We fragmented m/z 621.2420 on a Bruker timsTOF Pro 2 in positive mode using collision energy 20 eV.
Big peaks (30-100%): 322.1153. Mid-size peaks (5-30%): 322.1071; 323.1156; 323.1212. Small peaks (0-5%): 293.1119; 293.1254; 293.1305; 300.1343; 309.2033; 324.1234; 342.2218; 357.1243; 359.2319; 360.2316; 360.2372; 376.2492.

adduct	[2M+Na]+
formula	C16H17N3O3
rdbe	10
